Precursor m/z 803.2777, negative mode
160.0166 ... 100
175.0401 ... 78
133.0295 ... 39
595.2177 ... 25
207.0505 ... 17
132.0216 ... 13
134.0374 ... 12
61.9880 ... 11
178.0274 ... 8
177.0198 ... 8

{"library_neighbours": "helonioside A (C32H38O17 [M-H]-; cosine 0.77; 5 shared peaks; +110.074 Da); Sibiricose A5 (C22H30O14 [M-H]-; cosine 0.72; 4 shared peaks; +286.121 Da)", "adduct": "[M+HCOO]-", "formula": "C38H46O16", "fragments": "595.2177 C32H35O11-; 175.0401 C10H7O3-; 160.0166 C9H4O3-; 133.0295 C8H5O2-; 132.0216 C8H4O2-", "class": "Carbohydrates and carbohydrate conjugates", "smiles": "COc1cc(C=CC(=O)OC2CC(OC(C)=O)C(OC(C)=O)C3C2CCC2C(=O)OC(c4ccoc4)CC23C)ccc1OC1OC(CO)C(O)C(O)C1O", "instrument": "Orbitrap ID-X", "collision_energy": "merged NCE 15/20/60"}
